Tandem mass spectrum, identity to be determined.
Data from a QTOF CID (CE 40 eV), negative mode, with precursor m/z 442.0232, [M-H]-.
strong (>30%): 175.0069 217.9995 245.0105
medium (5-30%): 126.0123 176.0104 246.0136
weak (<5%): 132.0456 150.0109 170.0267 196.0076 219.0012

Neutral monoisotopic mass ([M-H]-): 442.0232 + 1.0073 = 443.0305 Da
formula_candidates=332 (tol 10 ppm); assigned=C18H13ClF3N3O3S; error=-3.0 ppm; rdbe=12
Diagnostic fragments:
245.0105 C10H5ClF3N2-, loss of C8H7NO3S
175.0069 C9H4ClN2-, loss of C9H8F3NO3S
Record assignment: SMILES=CS(=O)(=O)c1ccc(NC(=O)c2cnn(-c3ccc(Cl)cc3)c2C(F)(F)F)cc1; formula=C18H13ClF3N3O3S
